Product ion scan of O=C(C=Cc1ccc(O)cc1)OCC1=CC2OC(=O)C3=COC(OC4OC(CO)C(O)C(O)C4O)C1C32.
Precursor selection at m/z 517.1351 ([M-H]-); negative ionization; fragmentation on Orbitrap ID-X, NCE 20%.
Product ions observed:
strong (>30%): 147.0449 191.0344 163.0399
medium (5-30%): 517.1339
